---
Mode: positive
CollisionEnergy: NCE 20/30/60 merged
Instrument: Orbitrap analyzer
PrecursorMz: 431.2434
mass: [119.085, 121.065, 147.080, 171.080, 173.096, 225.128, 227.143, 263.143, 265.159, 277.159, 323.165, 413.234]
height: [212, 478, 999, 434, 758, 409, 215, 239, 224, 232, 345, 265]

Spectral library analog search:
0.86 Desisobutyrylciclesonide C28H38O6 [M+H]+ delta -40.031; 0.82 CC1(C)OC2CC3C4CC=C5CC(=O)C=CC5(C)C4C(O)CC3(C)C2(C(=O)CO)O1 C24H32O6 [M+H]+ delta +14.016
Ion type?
[M+H]+
Give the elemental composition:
C25H34O6
Can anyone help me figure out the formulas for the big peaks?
413.234 C25H33O5+; 323.165 C21H23O3+; 263.143 C19H19O+; 225.128 C16H17O+; 173.096 C12H13O+; 171.080 C12H11O+; 147.080 C10H11O+; 121.065 C8H9O+
Index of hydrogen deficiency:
9
Can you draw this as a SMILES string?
CCCC1OC2CC3C4CCC5=CC(=O)C=CC5(C)C4C(O)CC3(C)C2(C(=O)CO)O1
Name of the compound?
budesonide
